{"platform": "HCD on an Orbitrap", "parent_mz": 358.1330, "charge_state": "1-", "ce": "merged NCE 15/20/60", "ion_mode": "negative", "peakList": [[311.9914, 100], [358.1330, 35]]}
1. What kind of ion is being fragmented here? [M+Cl]-
2. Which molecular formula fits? C19H21N3O2
